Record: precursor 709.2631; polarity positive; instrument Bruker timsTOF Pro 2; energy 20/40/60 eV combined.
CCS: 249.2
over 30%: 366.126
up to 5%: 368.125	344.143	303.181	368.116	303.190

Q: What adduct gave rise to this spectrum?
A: [2M+Na]+
Q: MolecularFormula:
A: C15H22FN3O3S
